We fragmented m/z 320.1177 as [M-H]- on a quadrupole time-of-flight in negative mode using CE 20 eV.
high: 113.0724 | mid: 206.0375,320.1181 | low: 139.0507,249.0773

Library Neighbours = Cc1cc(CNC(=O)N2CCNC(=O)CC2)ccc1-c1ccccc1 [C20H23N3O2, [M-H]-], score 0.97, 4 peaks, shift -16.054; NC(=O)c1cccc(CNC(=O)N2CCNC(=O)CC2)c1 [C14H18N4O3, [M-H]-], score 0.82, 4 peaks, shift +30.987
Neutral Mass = 321.1244
Formula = C16H20ClN3O2
Fragments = 206.0375 C11H9ClNO-, 139.0507 C6H7N2O2-, 113.0724 C5H9N2O-
Smiles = O=C1CCN(C(=O)NC(c2ccc(Cl)cc2)C2CC2)CCN1
